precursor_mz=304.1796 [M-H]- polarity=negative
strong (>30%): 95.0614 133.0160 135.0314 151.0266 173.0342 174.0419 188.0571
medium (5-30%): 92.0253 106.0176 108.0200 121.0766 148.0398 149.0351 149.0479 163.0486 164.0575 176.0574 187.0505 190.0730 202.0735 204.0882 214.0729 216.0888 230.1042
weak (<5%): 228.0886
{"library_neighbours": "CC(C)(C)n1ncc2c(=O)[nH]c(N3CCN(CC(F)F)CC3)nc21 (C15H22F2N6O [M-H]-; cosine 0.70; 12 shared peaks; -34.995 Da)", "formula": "C15H23N5O2", "fragments": "230.1042 C11H12N5O-; 188.0571 C8H6N5O-; 174.0419 C7H4N5O-; 135.0314 C5H3N4O-; 133.0160 C5HN4O-", "rdbe": "7", "smiles": "CC1(C)CN(c2nc3c(cnn3C(C)(C)C)c(=O)[nH]2)CCO1", "instrument": "Bruker timsTOF Pro 2", "collision_energy": "60 eV", "ccs": "178.7"}
